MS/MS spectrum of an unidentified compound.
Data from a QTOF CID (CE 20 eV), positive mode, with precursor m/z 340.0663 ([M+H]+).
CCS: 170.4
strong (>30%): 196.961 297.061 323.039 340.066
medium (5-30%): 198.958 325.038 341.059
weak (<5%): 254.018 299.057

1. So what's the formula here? C14H18BrN3O2
2. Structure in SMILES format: Cc1cc(Br)cc(C(=O)N2CCCN(C(N)=O)CC2)c1
